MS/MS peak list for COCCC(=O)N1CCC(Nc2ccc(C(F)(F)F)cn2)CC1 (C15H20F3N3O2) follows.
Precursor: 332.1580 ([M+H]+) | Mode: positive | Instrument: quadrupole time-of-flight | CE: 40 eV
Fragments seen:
(67.0549 3) (84.0455 3) (84.0817 100) (110.0605 4) (138.0920 16) (146.0220 4) (163.0485 25) (175.0486 4) (187.0480 5) (199.0485 22) (201.0639 29) (229.0957 22) (246.1215 6) (272.1013 4) (282.1223 9) (300.1333 6).
Collision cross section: 169.9
